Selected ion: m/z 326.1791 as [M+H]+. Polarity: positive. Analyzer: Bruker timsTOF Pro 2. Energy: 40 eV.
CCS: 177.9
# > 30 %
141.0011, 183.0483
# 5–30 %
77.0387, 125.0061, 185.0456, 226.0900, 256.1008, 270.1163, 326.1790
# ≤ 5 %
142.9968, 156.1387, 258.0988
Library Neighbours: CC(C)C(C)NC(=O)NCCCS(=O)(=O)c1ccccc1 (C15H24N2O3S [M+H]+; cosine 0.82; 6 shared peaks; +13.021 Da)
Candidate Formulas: C17H27NO3S (+2.0 ppm), C18H20FN5 (+4.8 ppm), C14H25F2NO5 (+5.4 ppm), C9H24ClN9O2 (-7.2 ppm), C17H24FNO4 (+8.9 ppm); 26 CHNOPSFCl formulas within 10 ppm
Formula: C17H27NO3S
Diagnostic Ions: 77.0387 = phenyl
Smiles: CC(C)(C)C1CN(CCCS(=O)(=O)c2ccccc2)CCO1
